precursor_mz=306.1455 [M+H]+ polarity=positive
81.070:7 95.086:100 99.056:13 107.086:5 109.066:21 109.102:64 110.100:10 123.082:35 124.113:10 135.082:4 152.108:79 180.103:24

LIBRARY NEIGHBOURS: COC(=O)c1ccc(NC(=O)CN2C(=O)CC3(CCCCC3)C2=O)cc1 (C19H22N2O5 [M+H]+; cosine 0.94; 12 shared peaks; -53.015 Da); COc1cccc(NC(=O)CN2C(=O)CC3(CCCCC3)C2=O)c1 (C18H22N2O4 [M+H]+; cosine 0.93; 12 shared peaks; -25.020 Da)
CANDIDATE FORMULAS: C7H21ClFN7O3 (+1.2 ppm), C15H19N3O4 (+2.2 ppm), C18H18F3N (-3.0 ppm), C12H23ClF3NO2 (+4.2 ppm), C12H23N3O4S (-8.9 ppm); 26 CHNOPSFCl formulas within 10 ppm
FORMULA: C15H19N3O4
SMILES: Cc1cc(NC(=O)CN2C(=O)CC3(CCCCC3)C2=O)no1
INSTRUMENT: Bruker timsTOF Pro 2
COLLISION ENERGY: 40 eV
CCS: 173.6
